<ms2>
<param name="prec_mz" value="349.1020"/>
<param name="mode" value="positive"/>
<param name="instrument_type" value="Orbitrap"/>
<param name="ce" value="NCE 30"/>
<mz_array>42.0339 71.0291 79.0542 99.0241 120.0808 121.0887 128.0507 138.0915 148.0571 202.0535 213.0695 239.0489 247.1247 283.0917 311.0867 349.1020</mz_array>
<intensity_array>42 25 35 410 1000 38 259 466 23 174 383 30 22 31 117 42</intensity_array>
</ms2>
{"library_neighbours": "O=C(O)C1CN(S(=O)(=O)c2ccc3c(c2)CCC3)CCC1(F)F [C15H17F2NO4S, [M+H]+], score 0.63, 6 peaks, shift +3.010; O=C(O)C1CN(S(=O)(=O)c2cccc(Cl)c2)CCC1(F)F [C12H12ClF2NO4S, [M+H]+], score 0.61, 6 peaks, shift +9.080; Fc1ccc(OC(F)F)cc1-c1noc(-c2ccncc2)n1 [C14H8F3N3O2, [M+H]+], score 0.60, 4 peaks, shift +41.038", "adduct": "[M+H]+", "formula": "C14H18F2N2O4S", "fragments": "213.0695 C9H13N2O2S+, 128.0507 C6H7FNO+, 120.0808 C8H10N+, 99.0241 C5H4FO+, 42.0339 C2H4N+", "rdbe": "6", "smiles": "CN(C)c1cccc(S(=O)(=O)N2CCC(F)(F)C(C(=O)O)C2)c1"}
